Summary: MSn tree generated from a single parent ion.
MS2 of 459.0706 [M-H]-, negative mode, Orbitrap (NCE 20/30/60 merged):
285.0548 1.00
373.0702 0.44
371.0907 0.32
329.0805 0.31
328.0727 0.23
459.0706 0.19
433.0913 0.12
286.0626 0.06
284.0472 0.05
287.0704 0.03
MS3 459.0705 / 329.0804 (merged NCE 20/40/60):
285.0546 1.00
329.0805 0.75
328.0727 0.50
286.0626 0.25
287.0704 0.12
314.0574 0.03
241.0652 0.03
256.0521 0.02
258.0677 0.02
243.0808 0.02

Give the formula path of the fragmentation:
C25H15O9-, minus C4H2O5 gives C21H13O4-
Determine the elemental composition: C25H16O9. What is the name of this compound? 5-Carboxyfluorescein diacetate. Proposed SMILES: CC(=O)Oc1ccc2c(c1)Oc1cc(OC(C)=O)ccc1C21OC(=O)c2cc(C(=O)O)ccc21.
